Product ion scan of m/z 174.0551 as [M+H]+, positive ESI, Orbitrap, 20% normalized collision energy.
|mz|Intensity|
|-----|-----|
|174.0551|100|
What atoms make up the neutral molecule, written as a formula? C10H7NO2.
